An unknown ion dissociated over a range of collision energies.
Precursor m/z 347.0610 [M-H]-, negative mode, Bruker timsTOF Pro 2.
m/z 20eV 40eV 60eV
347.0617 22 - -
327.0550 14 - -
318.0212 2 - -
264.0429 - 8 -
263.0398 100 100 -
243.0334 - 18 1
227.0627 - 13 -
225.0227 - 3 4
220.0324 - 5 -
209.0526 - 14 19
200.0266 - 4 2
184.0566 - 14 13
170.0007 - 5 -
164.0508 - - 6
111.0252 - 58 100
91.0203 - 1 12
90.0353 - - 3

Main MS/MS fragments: 327.0550 C17H12ClN2O3-, 111.0252 C6H4FO-. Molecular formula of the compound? C17H14ClFN2O3. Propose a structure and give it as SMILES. NC(=O)c1ccc(Cl)c(NC(=O)C2(Oc3ccccc3F)CC2)c1.
